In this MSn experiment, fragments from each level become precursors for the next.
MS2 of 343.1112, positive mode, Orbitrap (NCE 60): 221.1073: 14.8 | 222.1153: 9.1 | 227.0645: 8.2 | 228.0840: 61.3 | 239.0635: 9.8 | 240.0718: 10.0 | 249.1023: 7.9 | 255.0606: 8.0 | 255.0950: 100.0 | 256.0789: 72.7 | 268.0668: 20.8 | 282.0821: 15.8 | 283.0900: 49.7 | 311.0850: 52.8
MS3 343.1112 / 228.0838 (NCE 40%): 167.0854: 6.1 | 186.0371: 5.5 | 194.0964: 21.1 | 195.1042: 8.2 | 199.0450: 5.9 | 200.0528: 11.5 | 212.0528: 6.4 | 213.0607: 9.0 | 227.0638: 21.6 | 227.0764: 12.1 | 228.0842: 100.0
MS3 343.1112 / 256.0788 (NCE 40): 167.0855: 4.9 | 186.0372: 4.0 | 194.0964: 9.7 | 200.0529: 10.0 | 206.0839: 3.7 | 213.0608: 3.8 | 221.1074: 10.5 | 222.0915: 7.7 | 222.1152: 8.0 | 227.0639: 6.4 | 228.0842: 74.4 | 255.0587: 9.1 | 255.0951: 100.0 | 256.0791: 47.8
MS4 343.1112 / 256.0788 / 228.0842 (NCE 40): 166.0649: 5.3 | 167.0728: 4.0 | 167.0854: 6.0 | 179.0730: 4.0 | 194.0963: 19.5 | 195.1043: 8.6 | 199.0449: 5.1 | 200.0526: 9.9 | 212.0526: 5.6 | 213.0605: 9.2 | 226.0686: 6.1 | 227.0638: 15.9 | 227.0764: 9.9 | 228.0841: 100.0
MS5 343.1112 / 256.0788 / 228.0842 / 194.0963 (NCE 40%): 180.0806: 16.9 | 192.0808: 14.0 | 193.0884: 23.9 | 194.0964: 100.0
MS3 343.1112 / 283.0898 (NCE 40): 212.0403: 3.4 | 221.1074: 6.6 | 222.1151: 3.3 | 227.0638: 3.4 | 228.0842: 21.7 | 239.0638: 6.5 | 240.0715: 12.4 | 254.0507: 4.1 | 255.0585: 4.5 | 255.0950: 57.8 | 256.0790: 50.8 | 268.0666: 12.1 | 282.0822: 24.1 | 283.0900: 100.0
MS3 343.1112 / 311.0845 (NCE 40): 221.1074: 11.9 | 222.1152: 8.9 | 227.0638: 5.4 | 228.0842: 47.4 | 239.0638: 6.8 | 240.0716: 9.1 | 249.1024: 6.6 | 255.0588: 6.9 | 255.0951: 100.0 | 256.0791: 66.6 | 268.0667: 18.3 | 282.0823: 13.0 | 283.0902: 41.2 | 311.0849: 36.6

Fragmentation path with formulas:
C18H19N2O3S+, minus C3H5NO2 gives C15H14NOS+, minus CO gives C14H14NS+, minus H2S gives C14H12N+
C18H19N2O3S+, minus C2H4O2 gives C16H15N2OS+
C18H19N2O3S+, minus CH4O gives C17H15N2O2S+
ADDUCT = [M+H]+
FORMULA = C18H18N2O3S
SMILES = c1(-c2c3c(nc4sc(C(=O)OC)c(N)c24)CCCC3)ccc(C)o1
